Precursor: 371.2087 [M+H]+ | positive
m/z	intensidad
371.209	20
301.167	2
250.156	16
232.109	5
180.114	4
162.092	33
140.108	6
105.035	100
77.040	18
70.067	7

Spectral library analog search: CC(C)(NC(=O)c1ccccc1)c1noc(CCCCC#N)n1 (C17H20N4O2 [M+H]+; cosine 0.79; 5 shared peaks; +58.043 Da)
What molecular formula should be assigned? C20H26N4O3
Key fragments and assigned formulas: 250.156 C13H20N3O2+; 162.092 C10H12NO+; 105.035 C7H5O+; 77.040 C6H5+; 70.067 C4H8N+
What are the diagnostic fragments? 105.035 = benzoyl; 77.040 = phenyl; 70.067 = pyrrolinium (proline/pyrrolidine immonium)
Please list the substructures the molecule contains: amide, benzene ring, pyrrolidine
Chemical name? N-(2-{5-[1-(2-methylpropanoyl)pyrrolidin-2-yl]-1,2,4-oxadiazol-3-yl}propan-2-yl)benzamide
Inferred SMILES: CC(C)C(=O)N1CCCC1c1nc(C(C)(C)NC(=O)c2ccccc2)no1
Instrument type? Bruker timsTOF Pro 2
CE: stepped 20/40/60 eV
Collision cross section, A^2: 189.0
